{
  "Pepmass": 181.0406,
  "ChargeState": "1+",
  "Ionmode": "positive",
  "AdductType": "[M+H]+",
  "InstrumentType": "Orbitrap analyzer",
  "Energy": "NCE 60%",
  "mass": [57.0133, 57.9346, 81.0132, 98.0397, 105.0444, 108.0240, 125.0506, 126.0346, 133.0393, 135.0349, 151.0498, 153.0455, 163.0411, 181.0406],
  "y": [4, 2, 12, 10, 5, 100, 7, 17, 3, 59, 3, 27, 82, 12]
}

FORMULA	C8H5FN2O2
SMILES	O=C(O)c1cc(F)cc2[nH]cnc12
